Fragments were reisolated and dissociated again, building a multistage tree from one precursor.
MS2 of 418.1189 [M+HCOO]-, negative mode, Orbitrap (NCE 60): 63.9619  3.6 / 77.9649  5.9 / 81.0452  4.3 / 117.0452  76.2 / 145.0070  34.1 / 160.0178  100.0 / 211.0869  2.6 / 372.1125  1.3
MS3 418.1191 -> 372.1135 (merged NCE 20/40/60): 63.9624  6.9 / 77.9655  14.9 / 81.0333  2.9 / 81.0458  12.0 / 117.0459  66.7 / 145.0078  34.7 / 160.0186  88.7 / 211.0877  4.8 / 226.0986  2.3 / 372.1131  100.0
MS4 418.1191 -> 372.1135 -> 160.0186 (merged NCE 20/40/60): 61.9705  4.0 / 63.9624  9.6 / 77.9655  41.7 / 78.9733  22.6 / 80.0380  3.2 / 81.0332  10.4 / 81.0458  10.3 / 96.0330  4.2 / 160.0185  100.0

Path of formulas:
C18H20N5O5S- -(CH2O2)-> C17H18N5O3S- -(C13H12N2O)-> C4H6N3O2S-
Q: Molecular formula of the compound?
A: C17H19N5O3S
Q: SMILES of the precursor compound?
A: Cn1cnc(S(=O)(=O)N2CCC(C(=O)Nc3cccc(C#N)c3)CC2)c1
